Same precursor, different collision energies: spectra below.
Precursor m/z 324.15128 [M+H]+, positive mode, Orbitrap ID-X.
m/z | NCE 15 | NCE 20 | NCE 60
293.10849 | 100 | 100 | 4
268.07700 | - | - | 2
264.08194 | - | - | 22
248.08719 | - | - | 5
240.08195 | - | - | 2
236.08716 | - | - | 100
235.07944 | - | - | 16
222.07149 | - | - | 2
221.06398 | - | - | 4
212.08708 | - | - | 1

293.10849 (C18H14FN2O+) rules the low-energy spectrum, and 236.08716 (C16H11FN+) rules the high-energy one.
Q: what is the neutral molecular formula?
C19H18FN3O
What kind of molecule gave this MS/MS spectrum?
Organoheterocyclic compounds > Indoles and derivatives > Indoles
Any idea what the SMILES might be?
CNCc1ccc(-c2[nH]c3cc(F)cc4c3c2CCNC4=O)cc1
Any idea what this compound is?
Rucaparib
